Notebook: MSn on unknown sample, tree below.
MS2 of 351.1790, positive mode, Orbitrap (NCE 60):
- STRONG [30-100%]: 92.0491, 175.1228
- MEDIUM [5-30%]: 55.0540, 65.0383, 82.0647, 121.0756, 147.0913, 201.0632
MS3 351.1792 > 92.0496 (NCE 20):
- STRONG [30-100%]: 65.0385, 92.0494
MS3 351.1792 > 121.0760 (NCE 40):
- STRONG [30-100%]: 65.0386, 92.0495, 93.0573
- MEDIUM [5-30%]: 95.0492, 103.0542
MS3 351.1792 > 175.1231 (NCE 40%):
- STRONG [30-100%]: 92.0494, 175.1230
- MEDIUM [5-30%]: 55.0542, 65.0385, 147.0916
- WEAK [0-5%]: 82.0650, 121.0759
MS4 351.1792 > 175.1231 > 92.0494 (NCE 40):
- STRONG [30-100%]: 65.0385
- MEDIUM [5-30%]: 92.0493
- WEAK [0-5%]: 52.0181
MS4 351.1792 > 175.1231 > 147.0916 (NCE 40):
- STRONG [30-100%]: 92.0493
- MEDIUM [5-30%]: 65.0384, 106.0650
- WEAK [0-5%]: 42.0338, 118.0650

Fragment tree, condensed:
C18H22F3N4+ -(C12H16F3N3)-> C6H6N+
C18H22F3N4+ -(C11H13F3N2)-> C7H9N2+
C18H22F3N4+ -(C7H7F3N2)-> C11H15N2+ -(C5H9N)-> C6H6N+
C18H22F3N4+ -(C7H7F3N2)-> C11H15N2+ -(C2H4)-> C9H11N2+
Which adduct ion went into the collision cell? [M+H]+
Formula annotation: C18H21F3N4
Propose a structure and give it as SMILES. C(c1ccncc1)N1CCCC(N(C)c2ncccc2C(F)(F)F)C1
